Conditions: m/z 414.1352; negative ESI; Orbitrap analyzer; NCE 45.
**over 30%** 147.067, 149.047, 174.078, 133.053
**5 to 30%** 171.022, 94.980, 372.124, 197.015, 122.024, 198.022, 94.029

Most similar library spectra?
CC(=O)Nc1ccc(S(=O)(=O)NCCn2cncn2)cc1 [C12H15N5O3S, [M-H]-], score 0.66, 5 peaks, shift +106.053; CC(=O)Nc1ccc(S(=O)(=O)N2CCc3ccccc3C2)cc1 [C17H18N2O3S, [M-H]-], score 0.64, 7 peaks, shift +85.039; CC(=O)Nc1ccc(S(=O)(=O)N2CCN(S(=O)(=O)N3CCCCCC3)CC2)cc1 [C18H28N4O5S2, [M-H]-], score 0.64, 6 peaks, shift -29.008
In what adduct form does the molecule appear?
[M-H]-
Q: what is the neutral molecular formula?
C18H21N7O3S
Exercise: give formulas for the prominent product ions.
372.124 C16H18N7O2S-, 133.053 C6H5N4-
Which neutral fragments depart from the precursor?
C2H2O (ketene) to 372.124
Degrees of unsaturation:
12
Best-matching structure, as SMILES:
CC(=O)Nc1ccc(S(=O)(=O)N2CCN(c3cnn4c(C)nnc4c3)CC2)cc1
What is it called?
N-{4-[(4-{3-METHYL-[1,2,4]TRIAZOLO[4,3-B]PYRIDAZIN-7-YL}PIPERAZIN-1-YL)SULFONYL]PHENYL}ACETAMIDE
